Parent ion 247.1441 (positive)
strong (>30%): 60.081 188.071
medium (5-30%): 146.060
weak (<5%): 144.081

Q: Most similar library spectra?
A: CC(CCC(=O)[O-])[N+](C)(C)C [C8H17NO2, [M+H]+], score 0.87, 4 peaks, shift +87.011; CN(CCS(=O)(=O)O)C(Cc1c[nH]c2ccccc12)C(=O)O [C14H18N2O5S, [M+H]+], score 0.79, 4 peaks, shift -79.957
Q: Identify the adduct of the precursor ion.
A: [M]+
Q: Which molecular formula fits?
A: C14H19N2O2+
Q: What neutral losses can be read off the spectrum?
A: C3H9N (trimethylamine) to 188.071
Q: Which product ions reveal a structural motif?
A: 60.081 = protonated trimethylamine
Q: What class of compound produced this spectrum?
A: Organic acids and derivatives > Carboxylic acids and derivatives > Amino acids, peptides, and analogues
Q: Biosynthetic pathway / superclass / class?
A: Alkaloids; Tryptophan alkaloids; Simple indole alkaloids
Q: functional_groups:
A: carboxylic acid; quaternary ammonium; benzene ring; indole
Q: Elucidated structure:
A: C[N+](C)(C)C(Cc1c[nH]c2ccccc12)C(=O)O
Q: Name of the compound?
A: Hypaphorine
Q: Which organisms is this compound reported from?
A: Erythrina suberosa, Pisolithus tinctorius, Pisolithus arhizus, Erythrina verna, among others
Q: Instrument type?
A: Orbitrap ID-X
Q: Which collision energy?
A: 20% (normalized)
